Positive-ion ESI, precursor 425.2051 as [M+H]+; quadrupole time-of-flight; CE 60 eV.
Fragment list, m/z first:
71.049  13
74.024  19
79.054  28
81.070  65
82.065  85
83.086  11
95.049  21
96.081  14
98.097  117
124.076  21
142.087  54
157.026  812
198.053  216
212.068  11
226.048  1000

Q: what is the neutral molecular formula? C22H27F3N2O3
SMILES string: C(C)(C)(C)OC(=O)C1(C)CCN(C(=O)c2cc3cc(C(F)(F)F)ccc3n2C)CC1
